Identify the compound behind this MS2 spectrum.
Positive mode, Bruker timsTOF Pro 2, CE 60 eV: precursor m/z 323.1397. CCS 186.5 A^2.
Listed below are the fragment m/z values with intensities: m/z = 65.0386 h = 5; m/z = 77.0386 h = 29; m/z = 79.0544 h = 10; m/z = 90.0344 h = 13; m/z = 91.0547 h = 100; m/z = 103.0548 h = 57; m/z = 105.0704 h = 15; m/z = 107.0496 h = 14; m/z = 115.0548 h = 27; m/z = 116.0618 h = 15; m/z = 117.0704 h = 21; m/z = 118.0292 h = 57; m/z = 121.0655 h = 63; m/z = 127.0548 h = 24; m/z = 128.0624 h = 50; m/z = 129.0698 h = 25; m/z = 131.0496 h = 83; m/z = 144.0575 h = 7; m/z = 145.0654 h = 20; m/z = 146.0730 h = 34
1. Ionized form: [M+H]+
2. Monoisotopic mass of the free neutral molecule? 322.1317
3. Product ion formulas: 131.0496 C9H7O+, 121.0655 C8H9O+, 91.0547 C7H7+
4. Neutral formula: C19H18N2O3
5. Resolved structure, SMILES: c1cc2c(C(=O)NC3CC(c4cccc(OC)c4)C3)nccc2o1
